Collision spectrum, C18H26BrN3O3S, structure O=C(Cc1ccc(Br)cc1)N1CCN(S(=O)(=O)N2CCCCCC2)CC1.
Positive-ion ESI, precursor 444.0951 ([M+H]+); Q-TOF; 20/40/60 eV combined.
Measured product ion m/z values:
70.0650 <0.02>
83.0605 <0.11>
85.0762 <0.28>
89.0382 <0.03>
90.0465 <0.06>
98.0968 <0.08>
100.1124 <0.77>
149.0387 <0.69>
162.0590 <0.07>
168.9655 <0.74>
248.1434 <1.00>
444.0956 <0.61>
